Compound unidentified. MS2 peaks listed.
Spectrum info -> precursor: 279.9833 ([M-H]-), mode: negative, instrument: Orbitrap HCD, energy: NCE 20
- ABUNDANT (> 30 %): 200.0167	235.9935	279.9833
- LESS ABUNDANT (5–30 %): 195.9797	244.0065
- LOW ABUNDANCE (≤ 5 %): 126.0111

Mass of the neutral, [M-H]- basis: 279.9833 + 1.0073 = 280.9906 Da
Tolerance 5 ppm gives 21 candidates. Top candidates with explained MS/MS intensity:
C11H8NO4PS -2.1 ppm, 87%
C12H8ClNO3S -2.7 ppm, 100%
C6H7ClF3NO6 -2.9 ppm, 94%
C9H2F2N5O2P -3.0 ppm, 24%
Under C12H8ClNO3S, m/z 195.9797 reads as C8H3ClNO3-; under C6H7ClF3NO6 it has no valid formula.
Formula C12H8ClNO3S matches the most product ion signal (-2.7 ppm, 9 rings plus double bonds).
Formulas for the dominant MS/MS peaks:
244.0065 C12H6NO3S-, loss of hydrogen chloride (ClH)
235.9935 C11H7ClNOS-, loss of carbon dioxide (CO2)
200.0167 C11H6NOS-, loss of CHClO2
195.9797 C8H3ClNO3-, loss of C4H4S
Each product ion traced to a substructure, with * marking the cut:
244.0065 *c1ccc(C(=O)O)cc1NC(=O)c1cccs1
235.9935 *c1ccc(Cl)c(NC(=O)c2cccs2)c1
200.0167 *c1ccc(*)c(NC(=O)c2cccs2)c1
195.9797 *C(=O)Nc1cc(C(=O)O)ccc1Cl
Thus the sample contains 4-chloro-3-(thiophene-2-amido)benzoic acid (C12H8ClNO3S), drawn as O=C(O)c1ccc(Cl)c(NC(=O)c2cccs2)c1.
